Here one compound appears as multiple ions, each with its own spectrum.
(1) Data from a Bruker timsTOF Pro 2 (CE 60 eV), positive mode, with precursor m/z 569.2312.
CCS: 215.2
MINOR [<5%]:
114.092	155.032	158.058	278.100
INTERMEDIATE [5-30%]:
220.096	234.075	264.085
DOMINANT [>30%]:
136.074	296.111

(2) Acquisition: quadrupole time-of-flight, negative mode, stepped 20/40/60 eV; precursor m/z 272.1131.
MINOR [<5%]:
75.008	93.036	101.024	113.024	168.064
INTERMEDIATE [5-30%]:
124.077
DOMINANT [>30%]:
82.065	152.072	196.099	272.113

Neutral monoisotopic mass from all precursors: 273.1210 from 569.2312 as [2M+Na]+, 273.1204 from 272.1131 as [M-H]-.
{"formula": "C12H19NO6", "fragments": "from the [M-H]- precursor, 196.099 C10H14NO3-; 152.072 C8H10NO2-; 124.077 C7H10NO-; 113.024 C5H5O3-; 82.065 C5H8N-", "smiles": "COCC1(C(=O)O)CCCN1C(=O)C1COCCO1"}
